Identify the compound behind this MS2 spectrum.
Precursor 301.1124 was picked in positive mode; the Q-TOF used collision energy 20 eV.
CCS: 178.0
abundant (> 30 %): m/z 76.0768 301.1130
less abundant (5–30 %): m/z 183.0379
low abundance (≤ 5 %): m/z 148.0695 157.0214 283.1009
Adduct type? [M+H]+. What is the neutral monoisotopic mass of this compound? 300.1041. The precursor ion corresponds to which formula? C14H19ClFN2O2+. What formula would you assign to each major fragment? 183.0379 C10H9ClF+, 76.0768 C3H10NO+. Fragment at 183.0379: C10H9ClF+. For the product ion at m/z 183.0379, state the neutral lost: C4H10N2O2. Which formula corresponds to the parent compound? C14H18ClFN2O2. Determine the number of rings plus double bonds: 6. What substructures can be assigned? alcohol, urea, benzene ring, aryl fluoride, aryl chloride. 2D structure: CN(CCO)C(=O)NC1CC(c2ccc(F)c(Cl)c2)C1. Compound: 1-[3-(3-chloro-4-fluorophenyl)cyclobutyl]-3-(2-hydroxyethyl)-3-methylurea.
